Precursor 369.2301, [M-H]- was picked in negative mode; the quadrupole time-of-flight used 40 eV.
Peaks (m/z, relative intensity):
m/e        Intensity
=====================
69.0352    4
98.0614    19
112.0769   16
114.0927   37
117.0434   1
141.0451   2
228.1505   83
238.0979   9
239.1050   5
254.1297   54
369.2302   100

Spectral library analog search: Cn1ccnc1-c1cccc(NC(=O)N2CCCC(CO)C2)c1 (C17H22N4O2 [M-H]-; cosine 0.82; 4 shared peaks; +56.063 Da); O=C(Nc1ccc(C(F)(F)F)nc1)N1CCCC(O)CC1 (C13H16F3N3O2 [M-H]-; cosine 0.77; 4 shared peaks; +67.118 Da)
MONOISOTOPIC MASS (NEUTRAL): 370.2369
Formula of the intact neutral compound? C21H30N4O2
Annotate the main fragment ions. 254.1297 C15H16N3O-, 238.0979 C14H12N3O-, 228.1505 C14H18N3-, 114.0927 C6H12NO-, 112.0769 C6H10NO-, 98.0614 C5H8NO-, 69.0352 C4H5O-
Neutral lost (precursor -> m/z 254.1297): C6H13NO
Write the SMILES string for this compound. Cc1c(C(C)(C)C)nn(-c2ccccc2)c1NC(=O)N1CCC(C)(O)CC1
